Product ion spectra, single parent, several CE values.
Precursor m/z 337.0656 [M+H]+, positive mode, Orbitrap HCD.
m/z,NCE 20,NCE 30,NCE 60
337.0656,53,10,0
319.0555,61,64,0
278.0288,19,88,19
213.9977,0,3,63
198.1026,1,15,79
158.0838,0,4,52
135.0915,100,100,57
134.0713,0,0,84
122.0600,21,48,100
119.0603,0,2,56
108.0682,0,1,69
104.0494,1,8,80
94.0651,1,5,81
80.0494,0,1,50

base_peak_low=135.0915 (C8H11N2+); base_peak_high=122.0600 (C7H8NO+)
Q: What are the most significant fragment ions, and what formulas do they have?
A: 319.0555 C14H16BrN4+, 213.9977 C7H9BrN3+, 135.0915 C8H11N2+, 134.0713 C7H8N3+, 122.0600 C7H8NO+, 119.0603 C7H7N2+, 108.0682 C6H8N2+, 104.0494 C7H6N+
Q: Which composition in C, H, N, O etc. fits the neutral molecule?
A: C14H17BrN4O
Q: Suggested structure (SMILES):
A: Cc1nc(C)c(Br)c(N(C)CC(O)c2cccnc2)n1
